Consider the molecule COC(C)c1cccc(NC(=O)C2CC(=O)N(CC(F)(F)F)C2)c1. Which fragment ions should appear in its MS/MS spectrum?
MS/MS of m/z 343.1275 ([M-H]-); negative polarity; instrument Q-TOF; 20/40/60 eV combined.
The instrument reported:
s (above 30% of base peak):
204.1034 [C12H14NO2-],232.0978 [C13H14NO3-],343.1273 [C16H18F3N2O3-]
m (5-30%):
112.0205 [C5H3FNO-],118.0664 [C8H8N-],140.0151,150.0928 [C9H12NO-],160.0222,172.0774 [C11H10NO-],180.0281 [C6H5F3NO2-],323.1215 [C16H17F2N2O3-]
w (below 5%):
103.9953 [C3F2NO-],120.0817 [C8H10N-],244.0981 [C14H14NO3-]
CCS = 184.8
